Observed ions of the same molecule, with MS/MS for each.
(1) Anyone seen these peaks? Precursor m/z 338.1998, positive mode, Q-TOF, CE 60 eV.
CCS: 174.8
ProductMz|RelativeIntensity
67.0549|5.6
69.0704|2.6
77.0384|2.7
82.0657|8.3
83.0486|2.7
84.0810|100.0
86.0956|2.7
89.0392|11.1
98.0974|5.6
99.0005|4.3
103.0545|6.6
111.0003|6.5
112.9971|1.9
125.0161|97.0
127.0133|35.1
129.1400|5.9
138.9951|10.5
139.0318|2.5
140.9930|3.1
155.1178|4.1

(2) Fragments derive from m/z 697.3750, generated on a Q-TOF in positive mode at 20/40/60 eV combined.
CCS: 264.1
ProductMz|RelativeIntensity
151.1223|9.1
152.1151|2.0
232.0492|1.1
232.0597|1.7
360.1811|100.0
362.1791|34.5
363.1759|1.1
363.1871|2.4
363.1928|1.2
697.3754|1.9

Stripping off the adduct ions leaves 337.1925 from 338.1998 as [M+H]+; 337.1929 from 697.3750 as [2M+Na]+.
From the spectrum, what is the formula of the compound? C18H28ClN3O. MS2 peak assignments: from the [2M+Na]+ precursor, 360.1811 C18H28ClN3NaO+, 151.1223 C9H15N2+. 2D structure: Clc1ccccc1C(C)(C)CNC(=O)N1CCC(CN(C)C)C1.
